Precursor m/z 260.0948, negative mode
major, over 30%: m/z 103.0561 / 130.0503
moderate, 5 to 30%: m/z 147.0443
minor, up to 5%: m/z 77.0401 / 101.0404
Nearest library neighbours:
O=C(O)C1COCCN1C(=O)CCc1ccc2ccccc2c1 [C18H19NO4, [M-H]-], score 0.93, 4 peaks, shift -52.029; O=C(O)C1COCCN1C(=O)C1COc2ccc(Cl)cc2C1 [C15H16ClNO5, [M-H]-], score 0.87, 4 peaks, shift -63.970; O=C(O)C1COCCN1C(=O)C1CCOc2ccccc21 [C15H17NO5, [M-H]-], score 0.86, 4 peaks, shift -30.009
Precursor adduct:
[M-H]-
Which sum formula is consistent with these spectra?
C14H15NO4
Tentative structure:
C1OCCN(C(=O)C2Cc3ccccc32)C1C(=O)O
Which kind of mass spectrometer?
Bruker timsTOF Pro 2
CE:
40 eV
CCS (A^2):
162.2
